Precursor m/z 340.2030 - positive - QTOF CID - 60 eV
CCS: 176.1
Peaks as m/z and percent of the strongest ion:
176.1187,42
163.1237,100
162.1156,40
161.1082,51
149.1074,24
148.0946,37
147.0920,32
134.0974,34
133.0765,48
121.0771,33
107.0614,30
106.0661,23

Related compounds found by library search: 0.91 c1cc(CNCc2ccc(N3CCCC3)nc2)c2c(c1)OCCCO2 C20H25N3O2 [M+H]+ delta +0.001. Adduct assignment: [M+H]+. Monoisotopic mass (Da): 339.1947. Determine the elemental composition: C20H25N3O2. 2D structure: COc1ccc2c(c1)OCCC2NCc1ccc(N2CCCC2)nc1. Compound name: 7-methoxy-N-{[6-(pyrrolidin-1-yl)pyridin-3-yl]methyl}-3,4-dihydro-2H-1-benzopyran-4-amine.
